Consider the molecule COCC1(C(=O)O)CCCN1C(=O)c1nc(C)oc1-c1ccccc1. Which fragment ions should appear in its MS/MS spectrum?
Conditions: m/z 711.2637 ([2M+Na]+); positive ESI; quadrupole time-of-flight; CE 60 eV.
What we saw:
S (above 30% of base peak): 226.0478 [C11H9NNaO3+] | M (5-30%): 136.0731 [C6H11NNaO+]; 182.0577 [C10H9NNaO+]; 291.1108 [C16H16N2NaO2+] | W (below 5%): 114.0916 [C6H12NO+]; 335.1007 [C17H16N2NaO4+]
